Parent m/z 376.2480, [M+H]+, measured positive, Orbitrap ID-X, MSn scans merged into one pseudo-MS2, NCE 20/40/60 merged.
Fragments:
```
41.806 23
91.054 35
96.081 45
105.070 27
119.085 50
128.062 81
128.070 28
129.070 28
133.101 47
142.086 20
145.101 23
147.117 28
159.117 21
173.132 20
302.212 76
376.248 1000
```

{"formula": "C22H33NO4", "rdbe": "7", "np_class": "Alkaloids; Ornithine alkaloids; Stemona alkaloids", "smiles": "CCC1C2CCCCN3C(C4CC(C)C(=O)O4)CC(C4C(C)C(=O)OC14)C23"}
